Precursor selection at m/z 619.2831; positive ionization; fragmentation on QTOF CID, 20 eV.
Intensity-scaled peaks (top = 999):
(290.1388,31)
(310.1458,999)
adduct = [2M+H]+
formula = C16H20FNO4
precursor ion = C32H41F2N2O8+
smiles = C1(CNC(=O)c2cccc(OCC(=O)O)c2)CCCC(F)C1
